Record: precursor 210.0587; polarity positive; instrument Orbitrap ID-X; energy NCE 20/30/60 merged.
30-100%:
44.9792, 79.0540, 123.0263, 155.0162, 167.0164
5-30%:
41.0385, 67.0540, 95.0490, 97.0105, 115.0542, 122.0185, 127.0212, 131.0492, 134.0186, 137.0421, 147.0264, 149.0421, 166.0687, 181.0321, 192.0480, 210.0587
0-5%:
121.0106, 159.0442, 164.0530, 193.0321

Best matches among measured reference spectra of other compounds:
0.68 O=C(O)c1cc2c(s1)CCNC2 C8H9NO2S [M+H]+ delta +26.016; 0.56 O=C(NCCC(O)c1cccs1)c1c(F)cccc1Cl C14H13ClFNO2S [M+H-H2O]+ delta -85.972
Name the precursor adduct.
[M+H]+
Proposed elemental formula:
C10H11NO2S
Which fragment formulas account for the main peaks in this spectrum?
181.0321 C9H9O2S+, 167.0164 C8H7O2S+, 155.0162 C7H7O2S+, 149.0421 C9H9S+, 147.0264 C9H7S+, 134.0186 C8H6S+, 127.0212 C6H7OS+, 97.0105 C5H5S+
Which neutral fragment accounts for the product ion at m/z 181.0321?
CH3N
Canonical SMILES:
O=C(O)c1cc2c(s1)CN(C1CC1)C2
What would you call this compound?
5-cyclopropyl-5,6-dihydro-4H-thieno[2,3-c]pyrrole-2-carboxylic acid
